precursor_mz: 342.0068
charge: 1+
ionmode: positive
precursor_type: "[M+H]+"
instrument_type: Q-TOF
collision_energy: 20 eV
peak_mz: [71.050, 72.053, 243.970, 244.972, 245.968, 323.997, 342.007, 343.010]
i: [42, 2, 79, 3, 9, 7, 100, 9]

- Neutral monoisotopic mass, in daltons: 340.9987
- Any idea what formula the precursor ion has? C10H12BrF3N3O2+
- Give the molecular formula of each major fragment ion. 323.997 C10H10BrF3N3O+, 243.970 C5H6BrF3N3+, 71.050 C4H7O+
- m/z 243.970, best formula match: C5H6BrF3N3+
- Which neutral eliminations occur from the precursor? H2O (water) to 323.997
- Elemental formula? C10H11BrF3N3O2
- What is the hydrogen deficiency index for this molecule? 5
- Which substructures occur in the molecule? amide; pyrazole; trifluoromethyl; aryl bromide
- What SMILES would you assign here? O=C(Nc1nn(CC(F)(F)F)cc1Br)C1CCCO1
